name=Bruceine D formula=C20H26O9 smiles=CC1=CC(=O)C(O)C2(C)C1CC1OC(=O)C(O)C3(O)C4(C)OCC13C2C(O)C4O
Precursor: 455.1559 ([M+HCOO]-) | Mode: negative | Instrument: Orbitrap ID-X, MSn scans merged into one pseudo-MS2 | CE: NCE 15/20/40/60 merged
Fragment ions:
strong (>30%): 391.139 [C20H23O8-] 409.149 [C20H25O9-]
medium (5-30%): 44.998 [CHO2-] 137.061 [C8H9O2-] 271.133 [C17H19O3-]
weak (<5%): 71.050 [C4H7O-] 75.008 [C2H3O3-] 121.066 [C8H9O-] 143.035 211.112 213.128 253.123 289.144 [C17H21O4-] 347.148 [C19H23O6-] 373.128 [C20H21O7-] 455.155
